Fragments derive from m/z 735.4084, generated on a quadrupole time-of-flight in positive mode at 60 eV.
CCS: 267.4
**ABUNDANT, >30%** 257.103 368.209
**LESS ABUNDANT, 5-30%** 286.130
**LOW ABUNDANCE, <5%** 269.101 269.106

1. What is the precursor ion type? [2M+H]+
2. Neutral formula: C20H25N5O2
3. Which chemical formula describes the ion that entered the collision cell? C40H51N10O4+
4. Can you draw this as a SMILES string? Cn1cnnc1-c1ccc(NC(=O)C2CC(=O)N(C3CCCCC3)C2)cc1
5. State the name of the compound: 1-cyclohexyl-N-[4-(4-methyl-4H-1,2,4-triazol-3-yl)phenyl]-5-oxopyrrolidine-3-carboxamide
